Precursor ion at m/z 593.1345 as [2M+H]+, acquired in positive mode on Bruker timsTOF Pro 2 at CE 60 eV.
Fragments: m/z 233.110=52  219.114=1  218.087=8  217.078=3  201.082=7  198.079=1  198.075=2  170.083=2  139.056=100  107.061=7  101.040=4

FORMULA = C13H13FN2O3S
SMILES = COc1ccc(CS(=O)(=O)c2ncc(C)cn2)cc1F
